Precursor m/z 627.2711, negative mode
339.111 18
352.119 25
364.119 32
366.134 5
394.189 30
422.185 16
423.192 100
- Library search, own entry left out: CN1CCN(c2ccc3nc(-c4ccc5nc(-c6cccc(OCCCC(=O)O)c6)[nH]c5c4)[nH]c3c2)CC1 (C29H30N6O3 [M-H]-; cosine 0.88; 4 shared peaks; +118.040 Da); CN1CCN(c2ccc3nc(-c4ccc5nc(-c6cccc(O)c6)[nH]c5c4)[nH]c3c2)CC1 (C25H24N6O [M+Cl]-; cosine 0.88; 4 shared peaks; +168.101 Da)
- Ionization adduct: [M+Cl]-
- What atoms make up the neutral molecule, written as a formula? C32H36N10O2
- Key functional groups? amide, tertiary amine, aniline nitrogen, benzene ring, piperazine, imidazole
- Translate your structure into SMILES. CN1CCN(c2ccc3nc(-c4ccc5nc(-c6cccc(OCCCC(=O)NCCCN=[N+]=[N-])c6)[nH]c5c4)[nH]c3c2)CC1
- What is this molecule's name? Targapremir-210
- Instrument: Orbitrap ID-X
- Energy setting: NCE 60%
